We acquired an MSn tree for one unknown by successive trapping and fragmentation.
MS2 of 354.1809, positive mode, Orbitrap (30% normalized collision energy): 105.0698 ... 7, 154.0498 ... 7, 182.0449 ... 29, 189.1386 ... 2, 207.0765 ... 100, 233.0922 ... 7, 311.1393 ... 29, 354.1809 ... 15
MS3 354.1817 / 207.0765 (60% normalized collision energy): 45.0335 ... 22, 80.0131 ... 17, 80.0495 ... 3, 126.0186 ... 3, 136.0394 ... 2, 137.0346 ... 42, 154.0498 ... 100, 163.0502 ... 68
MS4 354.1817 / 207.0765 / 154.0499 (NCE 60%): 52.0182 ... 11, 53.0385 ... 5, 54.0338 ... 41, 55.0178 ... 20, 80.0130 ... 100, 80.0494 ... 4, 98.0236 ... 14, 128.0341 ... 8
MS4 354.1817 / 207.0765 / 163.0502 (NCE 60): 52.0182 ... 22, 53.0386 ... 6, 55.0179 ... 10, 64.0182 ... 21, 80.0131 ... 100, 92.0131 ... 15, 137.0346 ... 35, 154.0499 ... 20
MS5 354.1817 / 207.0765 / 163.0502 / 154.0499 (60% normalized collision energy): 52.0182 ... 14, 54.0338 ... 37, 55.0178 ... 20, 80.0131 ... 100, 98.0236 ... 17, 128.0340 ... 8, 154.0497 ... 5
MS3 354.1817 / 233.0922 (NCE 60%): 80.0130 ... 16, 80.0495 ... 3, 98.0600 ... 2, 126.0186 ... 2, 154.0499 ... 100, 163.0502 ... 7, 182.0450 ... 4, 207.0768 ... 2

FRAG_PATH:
C20H24N3O3+, minus C10H13N gives C10H11N2O3+, minus C3H3N gives C7H8NO3+
C20H24N3O3+, minus C10H13N gives C10H11N2O3+, minus C2H4O gives C8H7N2O2+
C20H24N3O3+, minus C8H11N gives C12H13N2O3+
ADDUCT: [M+H]+
FORMULA: C20H23N3O3
SMILES: O=C(c1ccc2c(n1)OCCO2)N1CCN(CCc2ccccc2)CC1
